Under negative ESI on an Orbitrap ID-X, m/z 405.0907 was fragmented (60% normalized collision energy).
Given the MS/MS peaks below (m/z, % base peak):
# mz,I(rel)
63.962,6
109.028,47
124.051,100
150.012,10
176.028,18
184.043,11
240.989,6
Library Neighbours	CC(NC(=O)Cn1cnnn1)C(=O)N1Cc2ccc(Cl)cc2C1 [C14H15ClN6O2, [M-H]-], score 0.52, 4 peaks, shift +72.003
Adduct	[M+Cl]-
Neutral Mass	370.1212
Formula	C17H18N6O2S
Fragments	124.051 C5H6N3O-
Rdbe	12
Smiles	COc1cc(NC(=O)C2CCCN(c3ncnc4sccc34)C2)ncn1
Name	N-(6-methoxypyrimidin-4-yl)-1-{thieno[2,3-d]pyrimidin-4-yl}piperidine-3-carboxamide
